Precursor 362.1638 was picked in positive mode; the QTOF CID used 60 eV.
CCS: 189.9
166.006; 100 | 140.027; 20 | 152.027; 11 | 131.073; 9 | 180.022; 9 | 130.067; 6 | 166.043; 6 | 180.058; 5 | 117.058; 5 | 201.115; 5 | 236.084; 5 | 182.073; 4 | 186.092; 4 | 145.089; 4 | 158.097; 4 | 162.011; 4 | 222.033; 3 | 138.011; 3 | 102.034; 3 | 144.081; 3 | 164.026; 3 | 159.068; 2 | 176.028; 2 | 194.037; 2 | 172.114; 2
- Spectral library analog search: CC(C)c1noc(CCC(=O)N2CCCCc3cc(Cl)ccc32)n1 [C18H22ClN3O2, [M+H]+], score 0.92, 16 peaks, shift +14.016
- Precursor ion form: [M+H]+
- Formula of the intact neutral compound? C19H24ClN3O2
- Report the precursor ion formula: C19H25ClN3O2+
- Any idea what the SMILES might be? CC(C)(C)c1noc(CCC(=O)N2CCCCc3c(Cl)cccc32)n1
- Name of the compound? 3-(3-tert-butyl-1,2,4-oxadiazol-5-yl)-1-(6-chloro-2,3,4,5-tetrahydro-1H-1-benzazepin-1-yl)propan-1-one
